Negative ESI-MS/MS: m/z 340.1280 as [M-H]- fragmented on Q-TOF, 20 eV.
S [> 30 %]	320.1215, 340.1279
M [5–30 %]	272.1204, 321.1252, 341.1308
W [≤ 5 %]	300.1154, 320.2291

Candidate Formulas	C16H18F3N3O2 (+0.5 ppm), C12H28N3O2PS2 (-2.3 ppm), C16H21F2N3OS (-6.0 ppm), C14H20FN5O2S (+9.1 ppm); 55 CHNOPSFCl formulas within 10 ppm
Formula	C16H18F3N3O2
Neutral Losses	FH (hydrogen fluoride) to 320.1215
Smiles	CCN(CC1CC1)C(=O)c1ccc2[nH]c(=O)n(CC(F)(F)F)c2c1
Name	N-(cyclopropylmethyl)-N-ethyl-2-oxo-3-(2,2,2-trifluoroethyl)-2,3-dihydro-1H-1,3-benzodiazole-5-carboxamide
